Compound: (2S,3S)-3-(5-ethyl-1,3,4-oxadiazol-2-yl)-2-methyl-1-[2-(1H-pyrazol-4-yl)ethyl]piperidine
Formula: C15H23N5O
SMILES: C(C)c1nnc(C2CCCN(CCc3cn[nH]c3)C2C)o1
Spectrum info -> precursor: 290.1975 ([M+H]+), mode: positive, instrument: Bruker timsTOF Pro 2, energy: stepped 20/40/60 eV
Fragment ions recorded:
+++ (over 30%): 95.061 [C5H7N2+] / 153.103 [C8H13N2O+] / 196.145 [C10H18N3O+] / 290.198 [C15H24N5O+] | + (up to 5%): 140.119 [C7H14N3+] / 179.119 [C10H15N2O+]
Ion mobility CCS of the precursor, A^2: 173.2
